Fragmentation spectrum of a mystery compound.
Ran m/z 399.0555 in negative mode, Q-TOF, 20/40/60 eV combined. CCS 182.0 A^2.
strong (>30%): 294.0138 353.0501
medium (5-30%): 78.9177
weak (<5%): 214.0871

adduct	[M+HCOO]-
precursor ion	C16H20BrN2O5-
fragments	353.0501 C15H18BrN2O3-, 294.0138 C13H13BrNO2-, 214.0871 C13H12NO2-, 78.9177 Br-
diagnostic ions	78.9177 = bromide
formula	C15H19BrN2O3
groups	amide, alcohol, benzene ring, piperidine, aryl bromide
smiles	O=C(N)CC1(O)CCCN(C(=O)c2cc(C)cc(Br)c2)C1
